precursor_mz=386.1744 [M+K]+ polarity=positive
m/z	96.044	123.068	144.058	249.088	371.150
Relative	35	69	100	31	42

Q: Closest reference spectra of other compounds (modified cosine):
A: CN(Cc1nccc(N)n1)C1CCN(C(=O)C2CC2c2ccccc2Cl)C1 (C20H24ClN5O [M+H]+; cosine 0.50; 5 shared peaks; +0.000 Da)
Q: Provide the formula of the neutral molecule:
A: C20H29NO4
Q: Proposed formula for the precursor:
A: C20H29KNO4+
Q: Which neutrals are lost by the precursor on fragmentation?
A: CH3 (a methyl radical) to 371.150
Q: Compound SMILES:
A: CC(C)C1(CO)CCN(C(=O)c2ccc(OC3CCOCC3)cc2)C1
Q: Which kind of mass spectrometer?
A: Bruker timsTOF Pro 2
Q: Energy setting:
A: 40 eV
Q: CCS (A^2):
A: 194.7
